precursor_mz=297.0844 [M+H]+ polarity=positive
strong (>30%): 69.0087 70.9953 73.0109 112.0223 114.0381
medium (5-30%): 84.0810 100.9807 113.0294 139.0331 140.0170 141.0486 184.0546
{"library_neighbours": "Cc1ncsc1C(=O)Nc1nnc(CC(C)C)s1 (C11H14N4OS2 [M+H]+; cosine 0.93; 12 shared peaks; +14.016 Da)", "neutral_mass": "296.0766", "candidate_formulas": "C12H16N4OS2 (+1.9 ppm), C7H16F4N4S2 (+6.3 ppm), C10H16O10 (+9.4 ppm); 54 CHNOPSFCl formulas within 10 ppm", "formula": "C12H16N4OS2", "fragments": "184.0546 C7H10N3OS+, 140.0170 C6H6NOS+, 114.0381 C5H8NS+, 113.0294 C5H7NS+, 112.0223 C5H6NS+", "groups": "amide, thiazole", "smiles": "Cc1nc(C)c(C(=O)Nc2nnc(CC(C)C)s2)s1", "instrument": "Bruker timsTOF Pro 2", "collision_energy": "60 eV", "ccs": "171.7"}
